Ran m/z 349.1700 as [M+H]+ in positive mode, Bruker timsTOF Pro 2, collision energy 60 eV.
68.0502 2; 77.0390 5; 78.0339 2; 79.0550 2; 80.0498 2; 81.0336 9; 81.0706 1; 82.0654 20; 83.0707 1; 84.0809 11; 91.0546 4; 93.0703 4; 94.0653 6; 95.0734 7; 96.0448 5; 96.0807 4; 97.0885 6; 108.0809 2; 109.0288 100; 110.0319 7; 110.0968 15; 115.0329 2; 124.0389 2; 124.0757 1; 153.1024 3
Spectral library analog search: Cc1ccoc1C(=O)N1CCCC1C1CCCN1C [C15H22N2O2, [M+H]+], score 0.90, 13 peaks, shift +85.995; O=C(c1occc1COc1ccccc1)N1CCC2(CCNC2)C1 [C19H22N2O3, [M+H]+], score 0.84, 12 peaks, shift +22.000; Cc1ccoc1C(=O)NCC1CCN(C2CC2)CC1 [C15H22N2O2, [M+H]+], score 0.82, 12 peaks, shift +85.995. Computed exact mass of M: 348.1620. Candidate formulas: C17H24N4O2S (+2.1 ppm), C15H29N2O3PS (-2.7 ppm), C13H24N4O7 (-5.1 ppm), C10H27ClFN6O2P (+6.2 ppm), C18H25N2O3P (+7.0 ppm); 57 CHNOPSFCl formulas within 10 ppm. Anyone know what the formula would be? C17H24N4O2S. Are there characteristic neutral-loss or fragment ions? 84.0809 = tetrahydropyridinium (piperidine type). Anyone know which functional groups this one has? amide, primary amine, thioether, piperidine, furan, imidazole. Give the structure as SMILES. CC(N)C1CCCN(C(=O)c2ccc(CSc3nccn3C)o2)C1.
